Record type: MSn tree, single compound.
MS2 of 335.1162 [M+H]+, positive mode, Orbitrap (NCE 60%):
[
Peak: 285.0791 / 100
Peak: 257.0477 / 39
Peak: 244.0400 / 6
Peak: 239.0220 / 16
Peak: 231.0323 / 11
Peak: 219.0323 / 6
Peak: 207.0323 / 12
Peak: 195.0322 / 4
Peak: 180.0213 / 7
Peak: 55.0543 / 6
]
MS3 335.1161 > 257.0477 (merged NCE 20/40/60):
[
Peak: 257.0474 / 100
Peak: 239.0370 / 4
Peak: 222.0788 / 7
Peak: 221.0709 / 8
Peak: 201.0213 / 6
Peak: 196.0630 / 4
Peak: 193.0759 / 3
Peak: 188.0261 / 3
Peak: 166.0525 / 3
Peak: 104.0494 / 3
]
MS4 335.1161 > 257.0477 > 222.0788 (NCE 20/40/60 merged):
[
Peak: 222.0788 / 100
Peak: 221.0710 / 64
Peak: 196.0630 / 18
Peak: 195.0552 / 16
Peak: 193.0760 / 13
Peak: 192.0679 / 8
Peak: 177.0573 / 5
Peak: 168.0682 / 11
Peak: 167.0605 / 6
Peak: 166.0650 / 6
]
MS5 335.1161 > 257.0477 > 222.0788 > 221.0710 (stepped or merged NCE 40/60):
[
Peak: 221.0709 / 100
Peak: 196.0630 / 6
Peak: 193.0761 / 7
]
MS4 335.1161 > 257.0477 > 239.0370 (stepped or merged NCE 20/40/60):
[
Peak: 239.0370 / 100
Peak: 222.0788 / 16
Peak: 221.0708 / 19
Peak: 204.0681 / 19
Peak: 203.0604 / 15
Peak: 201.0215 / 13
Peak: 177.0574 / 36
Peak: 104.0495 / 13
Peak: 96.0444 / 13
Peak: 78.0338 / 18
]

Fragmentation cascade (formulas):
C17H20ClN2O3+ -(C3H10O2)-> C14H10ClN2O+ -(Cl)-> C14H10N2O+ -(H)-> C14H9N2O+
C17H20ClN2O3+ -(C3H10O2)-> C14H10ClN2O+ -(H2O)-> C14H8ClN2+
- what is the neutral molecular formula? C17H19ClN2O3
- Which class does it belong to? Quinolines and derivatives / Quinolones and derivatives
- What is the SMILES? COC(=O)c1c(NC2CCCCC2)c2cccc(Cl)c2[nH]c1=O
- What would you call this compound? METHYL 8-CHLORO-4-(CYCLOHEXYLAMINO)-2-OXO-1,2-DIHYDROQUINOLINE-3-CARBOXYLATE
